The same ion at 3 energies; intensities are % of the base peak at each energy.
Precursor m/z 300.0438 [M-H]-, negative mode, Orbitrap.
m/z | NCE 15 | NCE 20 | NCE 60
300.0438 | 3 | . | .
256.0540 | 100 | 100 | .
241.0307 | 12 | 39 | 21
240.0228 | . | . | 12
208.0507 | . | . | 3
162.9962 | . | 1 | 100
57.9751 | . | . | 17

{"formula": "C14H11N3O3S", "smiles": "COc1ccc2nc(Sc3ncccc3C(=O)O)[nH]c2c1"}
